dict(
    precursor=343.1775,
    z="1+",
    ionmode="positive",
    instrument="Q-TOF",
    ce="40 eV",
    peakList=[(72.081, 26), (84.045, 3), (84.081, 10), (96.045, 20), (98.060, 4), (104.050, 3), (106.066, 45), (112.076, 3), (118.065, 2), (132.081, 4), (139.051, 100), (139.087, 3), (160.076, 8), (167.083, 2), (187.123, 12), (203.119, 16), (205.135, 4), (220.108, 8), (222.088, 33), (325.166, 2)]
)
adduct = [M+H]+
formula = C18H22N4O3
smiles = CCN(C(=O)NCc1cc(C)on1)C1CCN(c2ccccc2)C1=O
